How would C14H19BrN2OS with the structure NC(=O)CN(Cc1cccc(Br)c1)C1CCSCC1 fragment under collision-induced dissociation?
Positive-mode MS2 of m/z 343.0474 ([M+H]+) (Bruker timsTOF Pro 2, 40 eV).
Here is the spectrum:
data <- data.frame(mz = c(168.966, 101.042, 197.992, 90.047, 238.022, 99.028),
  intensity = c(1.00, 0.11, 0.06, 0.04, 0.03, 0.03))
Ion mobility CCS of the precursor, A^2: 172.3
